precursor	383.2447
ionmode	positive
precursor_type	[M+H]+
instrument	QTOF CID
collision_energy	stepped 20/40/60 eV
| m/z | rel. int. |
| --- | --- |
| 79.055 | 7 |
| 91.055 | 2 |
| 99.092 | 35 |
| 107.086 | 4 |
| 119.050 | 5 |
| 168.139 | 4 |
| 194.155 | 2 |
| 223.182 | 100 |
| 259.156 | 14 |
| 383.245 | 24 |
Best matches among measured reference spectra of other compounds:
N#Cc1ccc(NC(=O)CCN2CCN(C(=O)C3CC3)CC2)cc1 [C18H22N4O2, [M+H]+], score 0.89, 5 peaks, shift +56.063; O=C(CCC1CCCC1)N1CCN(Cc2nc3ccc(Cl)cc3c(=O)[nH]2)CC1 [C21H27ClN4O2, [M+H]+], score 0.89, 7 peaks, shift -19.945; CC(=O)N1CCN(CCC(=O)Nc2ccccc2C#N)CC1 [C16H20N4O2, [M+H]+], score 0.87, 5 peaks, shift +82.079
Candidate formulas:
C22H30N4O2 (+1.4 ppm), C19H31FN4O3 (-1.6 ppm), C18H35FO7 (+1.9 ppm), C19H31F5N2 (-8.7 ppm); 42 CHNOPSFCl formulas within 10 ppm
Formula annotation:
C22H30N4O2
Top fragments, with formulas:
259.156 C14H19N4O+; 223.182 C13H23N2O+; 119.050 C8H7O+; 99.092 C5H11N2+; 79.055 C6H7+
Propose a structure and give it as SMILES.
Cc1ccccc1-c1nc(CN2CCN(C(=O)CCC3CCCC3)CC2)no1
